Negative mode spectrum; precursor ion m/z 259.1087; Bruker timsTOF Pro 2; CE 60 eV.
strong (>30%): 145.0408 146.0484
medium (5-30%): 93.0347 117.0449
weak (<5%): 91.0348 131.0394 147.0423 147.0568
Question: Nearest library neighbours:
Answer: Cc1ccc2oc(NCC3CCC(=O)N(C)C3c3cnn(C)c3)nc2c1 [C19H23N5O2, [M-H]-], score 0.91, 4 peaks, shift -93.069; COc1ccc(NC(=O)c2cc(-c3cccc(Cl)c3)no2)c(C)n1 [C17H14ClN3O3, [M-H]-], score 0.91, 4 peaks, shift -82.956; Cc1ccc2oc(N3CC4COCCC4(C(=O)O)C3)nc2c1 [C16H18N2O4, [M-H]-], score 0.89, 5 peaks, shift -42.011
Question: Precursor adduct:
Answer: [M-H]-
Question: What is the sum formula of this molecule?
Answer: C14H16N2O3
Question: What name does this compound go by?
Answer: 1-(5-methyl-1,3-benzoxazol-2-yl)piperidine-3-carboxylic acid
Question: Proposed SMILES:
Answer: Cc1ccc2oc(N3CCCC(C(=O)O)C3)nc2c1
